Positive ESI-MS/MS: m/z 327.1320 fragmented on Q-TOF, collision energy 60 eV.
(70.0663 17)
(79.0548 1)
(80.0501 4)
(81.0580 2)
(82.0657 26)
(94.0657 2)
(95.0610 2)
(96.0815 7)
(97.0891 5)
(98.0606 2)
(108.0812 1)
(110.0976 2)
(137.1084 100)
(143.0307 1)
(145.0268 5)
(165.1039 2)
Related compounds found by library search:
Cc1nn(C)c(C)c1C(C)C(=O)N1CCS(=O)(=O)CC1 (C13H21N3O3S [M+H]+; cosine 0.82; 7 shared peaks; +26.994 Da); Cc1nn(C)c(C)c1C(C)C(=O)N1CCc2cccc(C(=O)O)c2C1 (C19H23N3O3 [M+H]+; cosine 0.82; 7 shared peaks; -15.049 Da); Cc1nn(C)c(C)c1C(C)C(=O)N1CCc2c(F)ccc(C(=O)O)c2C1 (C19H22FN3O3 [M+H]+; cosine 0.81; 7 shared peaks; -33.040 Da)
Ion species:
[M+H]+
Formula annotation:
C16H17F3N2O2
Give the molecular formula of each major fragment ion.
145.0268 C7H4F3+; 97.0891 C6H11N+; 96.0815 C6H10N+; 82.0657 C5H8N+; 70.0663 C4H8N+
Determine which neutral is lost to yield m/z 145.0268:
C9H14N2O2
SMILES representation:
CC(C)(Oc1ccc(C(F)(F)F)cc1)C(=O)N1CC(CC#N)C1
Which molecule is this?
2-(1-{2-methyl-2-[4-(trifluoromethyl)phenoxy]propanoyl}azetidin-3-yl)acetonitrile
